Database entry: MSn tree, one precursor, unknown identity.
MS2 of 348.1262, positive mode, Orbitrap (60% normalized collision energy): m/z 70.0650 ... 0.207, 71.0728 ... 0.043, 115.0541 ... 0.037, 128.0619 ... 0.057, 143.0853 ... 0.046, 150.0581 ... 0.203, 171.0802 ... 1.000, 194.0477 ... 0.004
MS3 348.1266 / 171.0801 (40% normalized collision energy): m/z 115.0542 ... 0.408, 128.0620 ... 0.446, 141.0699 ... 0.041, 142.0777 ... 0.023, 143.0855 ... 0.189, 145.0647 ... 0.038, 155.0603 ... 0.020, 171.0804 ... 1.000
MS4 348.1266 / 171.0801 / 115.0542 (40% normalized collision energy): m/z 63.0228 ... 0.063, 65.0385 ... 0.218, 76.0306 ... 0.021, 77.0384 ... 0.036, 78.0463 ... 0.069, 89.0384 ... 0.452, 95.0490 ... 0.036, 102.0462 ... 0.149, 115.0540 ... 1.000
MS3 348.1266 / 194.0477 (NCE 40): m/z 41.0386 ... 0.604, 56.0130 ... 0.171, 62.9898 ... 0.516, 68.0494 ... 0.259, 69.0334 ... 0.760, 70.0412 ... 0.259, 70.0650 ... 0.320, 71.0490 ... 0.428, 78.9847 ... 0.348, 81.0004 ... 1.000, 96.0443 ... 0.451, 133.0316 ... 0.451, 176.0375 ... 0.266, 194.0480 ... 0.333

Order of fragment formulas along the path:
C18H22NO4S+, minus C6H11NO3S gives C12H11O+, minus C3H4O gives C9H7+
Question: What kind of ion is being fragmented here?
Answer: [M+H]+
Question: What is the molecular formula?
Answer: C18H21NO4S
Question: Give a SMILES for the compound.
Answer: C1CCc2cc3occ(CC(=O)N4CCC(S(C)(=O)=O)C4)c3cc21
